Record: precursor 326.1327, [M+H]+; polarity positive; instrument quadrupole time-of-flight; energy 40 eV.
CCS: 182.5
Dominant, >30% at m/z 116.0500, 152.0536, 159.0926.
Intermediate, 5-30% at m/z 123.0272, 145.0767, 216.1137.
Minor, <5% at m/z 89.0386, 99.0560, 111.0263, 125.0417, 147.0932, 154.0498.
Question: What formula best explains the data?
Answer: C18H19N3OS
Question: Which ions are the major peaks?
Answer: 159.0926 C10H11N2+, 152.0536 C8H10NS+, 116.0500 C8H6N+
Question: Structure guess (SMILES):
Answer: CN(Cc1cccc(C#N)c1)C(=O)CN1CCc2sccc2C1
